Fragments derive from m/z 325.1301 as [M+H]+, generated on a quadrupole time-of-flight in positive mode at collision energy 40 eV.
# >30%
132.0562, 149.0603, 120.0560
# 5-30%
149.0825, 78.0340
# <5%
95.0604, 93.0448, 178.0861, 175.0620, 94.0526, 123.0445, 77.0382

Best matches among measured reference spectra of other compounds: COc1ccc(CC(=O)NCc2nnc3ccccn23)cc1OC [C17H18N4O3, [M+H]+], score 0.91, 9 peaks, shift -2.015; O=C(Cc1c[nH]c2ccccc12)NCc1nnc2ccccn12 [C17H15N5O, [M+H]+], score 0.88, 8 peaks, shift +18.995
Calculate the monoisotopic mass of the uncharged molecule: 324.1222
What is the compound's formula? C17H16N4O3
MS2 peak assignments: 178.0861 C10H12NO2+; 149.0825 C7H9N4+; 149.0603 C9H9O2+; 132.0562 C7H6N3+; 120.0560 C6H6N3+
Can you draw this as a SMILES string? O=C(Cc1ccc2c(c1)OCCO2)NCc1nnc2ccccn12
